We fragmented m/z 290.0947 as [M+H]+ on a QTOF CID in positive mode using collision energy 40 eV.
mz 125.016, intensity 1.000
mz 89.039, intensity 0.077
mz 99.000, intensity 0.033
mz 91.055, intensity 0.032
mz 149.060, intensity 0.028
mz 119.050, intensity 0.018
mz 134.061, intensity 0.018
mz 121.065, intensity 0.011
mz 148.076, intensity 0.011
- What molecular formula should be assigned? C16H16ClNO2
- Main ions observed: 125.016 C7H6Cl+; 91.055 C7H7+; 89.039 C7H5+
- Predicted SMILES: COCc1cccc(C(=O)NCc2cccc(Cl)c2)c1
- Which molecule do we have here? N-[(3-chlorophenyl)methyl]-3-(methoxymethyl)benzamide
